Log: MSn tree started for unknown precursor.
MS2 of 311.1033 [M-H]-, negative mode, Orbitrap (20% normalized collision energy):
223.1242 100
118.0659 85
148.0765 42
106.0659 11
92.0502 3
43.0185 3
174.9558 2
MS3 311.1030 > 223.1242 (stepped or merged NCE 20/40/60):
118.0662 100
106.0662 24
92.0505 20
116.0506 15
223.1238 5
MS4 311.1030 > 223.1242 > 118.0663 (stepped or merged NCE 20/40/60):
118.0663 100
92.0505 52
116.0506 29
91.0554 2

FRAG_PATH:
C17H15N2O4- -(C2O4)-> C15H15N2- -(C7H7N)-> C8H8N-
formula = C17H16N2O4
smiles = N1(c2ccccc2)CC(COC(=O)Nc2ccccc2)OC1=O
